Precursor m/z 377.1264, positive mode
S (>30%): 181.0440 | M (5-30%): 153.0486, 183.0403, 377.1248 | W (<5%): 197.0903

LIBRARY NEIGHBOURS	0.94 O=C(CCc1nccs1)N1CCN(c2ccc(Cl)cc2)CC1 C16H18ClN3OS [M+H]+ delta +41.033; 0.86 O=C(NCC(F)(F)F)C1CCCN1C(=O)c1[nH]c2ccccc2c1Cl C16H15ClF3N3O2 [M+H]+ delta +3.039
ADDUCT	[M+H]+
FORMULA	C15H19F3N4O2S
FRAGMENTS	153.0486 C7H9N2S+
SMILES	Cc1cc(C)nc(SCC(=O)N2CCCC2C(=O)NCC(F)(F)F)n1
NAME	1-{2-[(4,6-dimethylpyrimidin-2-yl)sulfanyl]acetyl}-N-(2,2,2-trifluoroethyl)pyrrolidine-2-carboxamide
INSTRUMENT	Bruker timsTOF Pro 2
COLLISION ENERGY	20 eV
CCS	177.5
